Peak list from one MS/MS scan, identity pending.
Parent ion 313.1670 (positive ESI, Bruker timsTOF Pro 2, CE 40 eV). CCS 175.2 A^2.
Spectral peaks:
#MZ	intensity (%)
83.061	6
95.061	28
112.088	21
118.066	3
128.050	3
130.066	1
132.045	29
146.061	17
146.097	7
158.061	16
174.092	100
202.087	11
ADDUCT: [M+H]+
PRECURSOR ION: C17H21N4O2+
FORMULA: C17H20N4O2
RDBE: 10
SMILES: O=C(CCC1Cc2ccccc2NC1=O)NCCc1ncc[nH]1
